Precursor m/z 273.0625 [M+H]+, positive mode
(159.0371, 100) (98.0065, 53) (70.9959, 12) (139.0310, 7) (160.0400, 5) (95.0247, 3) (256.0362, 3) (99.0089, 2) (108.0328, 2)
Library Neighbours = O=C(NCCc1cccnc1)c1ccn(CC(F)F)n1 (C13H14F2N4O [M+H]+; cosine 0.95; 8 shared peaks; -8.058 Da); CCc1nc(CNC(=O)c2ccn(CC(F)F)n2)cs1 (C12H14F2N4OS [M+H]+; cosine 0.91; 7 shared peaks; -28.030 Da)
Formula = C10H10F2N4OS
Smiles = O=C(NCc1cscn1)c1ccn(CC(F)F)n1
Instrument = Bruker timsTOF Pro 2
Collision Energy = 40 eV
Ccs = 158.4
